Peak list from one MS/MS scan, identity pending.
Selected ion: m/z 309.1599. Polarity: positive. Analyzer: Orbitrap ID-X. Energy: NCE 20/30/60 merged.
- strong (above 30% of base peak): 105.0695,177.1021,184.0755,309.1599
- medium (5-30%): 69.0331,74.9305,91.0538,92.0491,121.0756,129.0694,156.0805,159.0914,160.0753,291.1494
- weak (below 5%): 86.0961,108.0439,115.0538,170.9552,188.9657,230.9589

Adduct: [M+H]+
Neutral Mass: 308.1525
Precursor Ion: C19H21N2O2+
Fragments: 291.1494 C19H19N2O+, 184.0755 C12H10NO+, 177.1021 C10H13N2O+, 159.0914 C10H11N2+, 105.0695 C8H9+, 92.0491 C6H6N+, 91.0538 C7H7+, 69.0331 C4H5O+
Diagnostic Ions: 91.0538 = benzyl/tropylium
Formula: C19H20N2O2
Smiles: O=C(CCc1ccccc1)Nc1cccc(N2CCCC2=O)c1
